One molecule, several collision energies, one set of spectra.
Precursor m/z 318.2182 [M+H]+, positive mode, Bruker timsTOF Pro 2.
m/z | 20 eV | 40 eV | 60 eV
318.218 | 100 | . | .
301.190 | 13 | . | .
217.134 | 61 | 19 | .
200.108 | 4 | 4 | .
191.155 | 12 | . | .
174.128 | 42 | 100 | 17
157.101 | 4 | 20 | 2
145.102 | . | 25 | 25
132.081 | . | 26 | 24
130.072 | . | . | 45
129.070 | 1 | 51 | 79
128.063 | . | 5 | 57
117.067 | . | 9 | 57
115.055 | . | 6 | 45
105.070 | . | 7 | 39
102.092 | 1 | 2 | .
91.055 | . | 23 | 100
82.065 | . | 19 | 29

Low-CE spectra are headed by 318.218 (C18H28N3O2+); high-CE spectra are headed by 91.055 (C7H7+).
1. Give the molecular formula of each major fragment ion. 301.190 C18H25N2O2+, 217.134 C13H17N2O+, 191.155 C12H19N2+, 174.128 C12H16N+, 157.101 C12H13+, 145.102 C11H13+, 132.081 C9H10N+, 130.072 C5H10N2O2+
2. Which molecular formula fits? C18H27N3O2
3. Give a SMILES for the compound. NCC1(c2ccccc2)CCN(C(=O)NCC2CCCO2)CC1
